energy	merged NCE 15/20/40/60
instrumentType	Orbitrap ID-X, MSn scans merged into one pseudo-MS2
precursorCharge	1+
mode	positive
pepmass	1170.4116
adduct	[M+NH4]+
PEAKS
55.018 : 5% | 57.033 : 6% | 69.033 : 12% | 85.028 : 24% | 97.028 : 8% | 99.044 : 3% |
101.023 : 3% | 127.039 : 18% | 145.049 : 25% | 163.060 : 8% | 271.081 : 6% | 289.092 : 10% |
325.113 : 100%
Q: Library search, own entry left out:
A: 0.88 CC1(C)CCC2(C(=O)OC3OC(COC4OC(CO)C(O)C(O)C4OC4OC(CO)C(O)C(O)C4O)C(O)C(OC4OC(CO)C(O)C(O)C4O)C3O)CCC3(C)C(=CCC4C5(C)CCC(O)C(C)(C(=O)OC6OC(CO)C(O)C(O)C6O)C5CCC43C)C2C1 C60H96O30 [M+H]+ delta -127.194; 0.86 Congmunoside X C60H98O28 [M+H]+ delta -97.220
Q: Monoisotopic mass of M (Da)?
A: 1152.3803
Q: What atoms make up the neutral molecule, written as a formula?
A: C42H72O36
Q: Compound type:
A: Organic oxygen compounds / Organooxygen compounds
Q: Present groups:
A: alcohol, glycoside
Q: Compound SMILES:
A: OCC1OC(OC2(COC3(COC4(COC5(COC6(COC7(CO)OC(CO)C(O)C7O)OC(CO)C(O)C6O)OC(CO)C(O)C5O)OC(CO)C(O)C4O)OC(CO)C(O)C3O)OC(CO)C(O)C2O)C(O)C(O)C1O
Q: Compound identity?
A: 1-Kestoheptaose
